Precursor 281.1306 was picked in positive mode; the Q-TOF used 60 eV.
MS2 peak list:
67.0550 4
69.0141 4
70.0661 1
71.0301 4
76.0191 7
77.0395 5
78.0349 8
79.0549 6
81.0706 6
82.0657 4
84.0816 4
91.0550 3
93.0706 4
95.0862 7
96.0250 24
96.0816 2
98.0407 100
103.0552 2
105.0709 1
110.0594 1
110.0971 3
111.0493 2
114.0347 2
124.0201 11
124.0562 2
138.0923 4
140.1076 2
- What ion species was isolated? [M+H]+
- Monoisotopic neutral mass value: 280.1223
- Report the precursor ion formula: C14H18FN2O3+
- Major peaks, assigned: 124.0201 C6H3FNO+, 98.0407 C5H5FN+, 96.0250 C5H3FN+, 95.0862 C7H11+, 81.0706 C6H9+
- m/z 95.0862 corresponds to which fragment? C7H11+
- what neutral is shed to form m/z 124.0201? C8H15NO2
- Key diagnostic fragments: 84.0816 = tetrahydropyridinium (piperidine type)
- Empirical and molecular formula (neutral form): C14H17FN2O3
- Number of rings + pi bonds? 7
- Substructures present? carboxylic acid; amide; pyridine; piperidine; aryl fluoride
- Compound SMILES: O=C(O)CCC1CCCCN1C(=O)c1ccncc1F
- Name: 3-[1-(3-fluoropyridine-4-carbonyl)piperidin-2-yl]propanoic acid
